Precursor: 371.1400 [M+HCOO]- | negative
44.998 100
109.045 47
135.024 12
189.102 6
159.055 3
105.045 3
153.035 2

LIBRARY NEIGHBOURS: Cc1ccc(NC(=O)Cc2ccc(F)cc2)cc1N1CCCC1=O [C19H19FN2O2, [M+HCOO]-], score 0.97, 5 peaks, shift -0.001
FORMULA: C19H19FN2O2
FRAGMENTS: 189.102 C11H13N2O-, 159.055 C9H7N2O-, 109.045 C7H6F-
SMILES: O=C(Cc1ccc(F)cc1)Nc1ccc(N2CCCCC2=O)cc1
INSTRUMENT: Orbitrap ID-X
COLLISION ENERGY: NCE 60
